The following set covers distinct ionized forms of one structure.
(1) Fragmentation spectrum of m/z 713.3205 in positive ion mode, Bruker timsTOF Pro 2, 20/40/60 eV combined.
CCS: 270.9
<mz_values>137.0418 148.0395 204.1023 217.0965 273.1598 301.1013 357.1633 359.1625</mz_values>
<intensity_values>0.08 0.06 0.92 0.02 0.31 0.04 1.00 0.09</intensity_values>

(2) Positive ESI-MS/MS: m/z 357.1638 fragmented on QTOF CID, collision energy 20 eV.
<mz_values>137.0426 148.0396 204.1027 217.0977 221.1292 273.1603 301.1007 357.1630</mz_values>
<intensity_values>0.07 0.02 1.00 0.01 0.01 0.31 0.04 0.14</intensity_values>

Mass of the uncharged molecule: 356.1566 from 713.3205 as [2M+H]+, 356.1565 from 357.1638 as [M+H]+.
- Give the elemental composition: C20H24N2O2S
- Label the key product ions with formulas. from the [2M+H]+ precursor, 357.1633 C20H25N2O2S+; 273.1598 C16H21N2O2+; 204.1023 C12H14NO2+; 148.0395 C8H6NO2+; 137.0418 C8H9S+
- Output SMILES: CC(C)(C)NC(=O)c1ccc(C(=O)N2CCCC2c2cccs2)cc1
